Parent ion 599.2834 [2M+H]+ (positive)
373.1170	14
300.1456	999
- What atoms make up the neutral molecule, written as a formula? C15H17N5O2
- Fragment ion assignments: 300.1456 C15H18N5O2+
- IHD? 10
- Instrument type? Bruker timsTOF Pro 2
- CE: 20 eV
- Collision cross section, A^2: 285.0
